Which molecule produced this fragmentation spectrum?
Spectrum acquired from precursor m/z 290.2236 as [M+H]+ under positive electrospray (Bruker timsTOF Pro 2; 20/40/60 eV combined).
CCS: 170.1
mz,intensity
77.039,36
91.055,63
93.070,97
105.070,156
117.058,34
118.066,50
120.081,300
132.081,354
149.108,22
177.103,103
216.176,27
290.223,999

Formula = C17H27N3O
Smiles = CC1CC(C)CN(Cc2ccccc2CNC(=O)CN)C1
Name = 2-amino-N-({2-[(3,5-dimethylpiperidin-1-yl)methyl]phenyl}methyl)acetamide
